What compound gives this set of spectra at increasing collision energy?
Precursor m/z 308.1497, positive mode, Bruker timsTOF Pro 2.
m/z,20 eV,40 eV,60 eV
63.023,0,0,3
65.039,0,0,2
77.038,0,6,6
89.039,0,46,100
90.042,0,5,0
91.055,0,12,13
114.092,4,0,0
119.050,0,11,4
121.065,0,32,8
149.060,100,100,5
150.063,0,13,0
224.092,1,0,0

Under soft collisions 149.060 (C9H9O2+) leads; under hard collisions 89.039 (C7H5+) leads.
Question: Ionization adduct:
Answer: [M+H]+
Question: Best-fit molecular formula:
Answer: C16H21NO5
Question: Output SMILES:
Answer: COCc1cccc(C(=O)N(CC(=O)O)C2CCOCC2)c1
